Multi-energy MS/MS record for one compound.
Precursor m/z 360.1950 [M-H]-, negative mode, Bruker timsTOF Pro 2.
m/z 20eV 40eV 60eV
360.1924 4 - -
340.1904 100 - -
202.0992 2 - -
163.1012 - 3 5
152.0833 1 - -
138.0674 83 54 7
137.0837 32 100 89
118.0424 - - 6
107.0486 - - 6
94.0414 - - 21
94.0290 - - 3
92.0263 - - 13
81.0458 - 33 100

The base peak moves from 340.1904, C17H22N7O-, at the lowest energy to 81.0458, C4H5N2-, at the highest.
Annotated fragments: 340.1904 C17H22N7O-; 138.0674 C6H8N3O-; 137.0837 C6H9N4-; 94.0414 C4H4N3-; 81.0458 C4H5N2-. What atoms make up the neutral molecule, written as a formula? C17H24FN7O. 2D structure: Cc1nc(C(=O)N(C)CC2CC(F)CN2c2ccnc(N(C)C)n2)c[nH]1.
